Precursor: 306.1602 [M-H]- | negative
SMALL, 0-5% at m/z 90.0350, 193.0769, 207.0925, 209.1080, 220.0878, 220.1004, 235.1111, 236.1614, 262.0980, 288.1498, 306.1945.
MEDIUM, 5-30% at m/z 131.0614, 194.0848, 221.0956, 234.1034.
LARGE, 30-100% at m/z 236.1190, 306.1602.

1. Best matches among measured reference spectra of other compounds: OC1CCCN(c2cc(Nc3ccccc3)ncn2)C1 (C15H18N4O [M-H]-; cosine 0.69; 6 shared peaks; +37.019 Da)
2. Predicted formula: C19H21N3O
3. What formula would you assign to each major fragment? 236.1190 C15H14N3-, 234.1034 C15H12N3-, 221.0956 C14H11N3-, 220.0878 C14H10N3-, 209.1080 C14H13N2-, 207.0925 C14H11N2-, 131.0614 C8H7N2-
4. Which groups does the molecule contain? amide; benzene ring; imidazole
5. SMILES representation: CCCC(=O)Nc1cc(-c2nc3ccc(C)cc3[nH]2)ccc1C
6. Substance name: N-[2-METHYL-5-(6-METHYL-1H-1,3-BENZODIAZOL-2-YL)PHENYL]BUTANAMIDE
7. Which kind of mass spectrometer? Orbitrap ID-X, MSn scans merged into one pseudo-MS2
8. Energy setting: NCE 20/40/45/60 merged
